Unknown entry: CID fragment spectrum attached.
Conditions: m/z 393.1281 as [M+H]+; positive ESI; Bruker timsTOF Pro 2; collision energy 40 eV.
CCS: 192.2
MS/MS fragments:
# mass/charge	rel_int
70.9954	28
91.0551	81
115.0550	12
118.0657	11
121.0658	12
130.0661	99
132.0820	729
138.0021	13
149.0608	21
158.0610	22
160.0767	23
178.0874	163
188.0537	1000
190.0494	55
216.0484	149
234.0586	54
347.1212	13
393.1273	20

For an [M+H]+ ion, the uncharged species has mass 393.1281 - 1.0073 = 392.1208 Da.
10 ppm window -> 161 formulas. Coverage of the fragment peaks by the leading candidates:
C17H15F3N6O2 -0.1 ppm, 100%
C19H21FN2O4S +0.6 ppm, 100%
C12H21FN8O2S2 -1.2 ppm, 100%
C22H20N2O3S +3.5 ppm, 100%
No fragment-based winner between C22H20N2O3S and C17H15F3N6O2; C22H20N2O3S is assigned (+3.5 ppm, RDBE 14).
Observed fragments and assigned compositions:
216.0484 C12H10NOS+, loss of C10H11NO2
188.0537 C11H10NS+, loss of C11H11NO3
178.0874 C10H12NO2+, loss of C12H9NOS
132.0820 C9H10N+, loss of C13H11NO3S
130.0661 C9H8N+, loss of C13H13NO3S
Structural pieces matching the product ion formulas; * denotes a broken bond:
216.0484 *C(=O)Cc1csc(Cc2ccccc2)n1
188.0537 *Cc1csc(Cc2ccccc2)n1
178.0874 *N1Cc2ccccc2C(C(=O)O)C1
132.0820 *C1CN(*)Cc2ccccc21
The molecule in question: 2-[2-(2-benzyl-1,3-thiazol-4-yl)acetyl]-1,2,3,4-tetrahydroisoquinoline-4-carboxylic acid (C22H20N2O3S), SMILES O=C(O)C1CN(C(=O)Cc2csc(Cc3ccccc3)n2)Cc2ccccc21.
